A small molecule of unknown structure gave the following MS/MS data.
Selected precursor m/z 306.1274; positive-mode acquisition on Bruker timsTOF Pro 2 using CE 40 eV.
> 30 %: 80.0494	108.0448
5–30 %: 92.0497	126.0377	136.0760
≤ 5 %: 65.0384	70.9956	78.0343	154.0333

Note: [M+H]+ assumed; M = 306.1274 - 1.0073 = 305.1201 Da.
Elemental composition C15H19N3O2S (+1.1 ppm, RDBE 8), picked from 40 formulas within 10 ppm.
Peak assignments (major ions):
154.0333 C7H8NOS+, loss of C8H12N2O
136.0760 C8H10NO+, loss of C7H10N2OS
126.0377 C6H8NS+, loss of C9H12N2O2
108.0448 C6H6NO+, loss of C9H14N2OS
92.0497 C6H6N+, loss of C9H14N2O2S
80.0494 C5H6N+, loss of C10H14N2O2S
78.0343 C5H4N+, loss of C10H16N2O2S
Interpreted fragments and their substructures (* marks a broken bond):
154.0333 *C(=O)Cc1csc(CC)n1
136.0760 *Cc1cccnc1OCC
126.0377 *Cc1csc(CC)n1
92.0497 *Cc1cccnc1*
What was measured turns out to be c1ccnc(OCC)c1CNC(=O)Cc1csc(CC)n1, i.e. C15H19N3O2S.
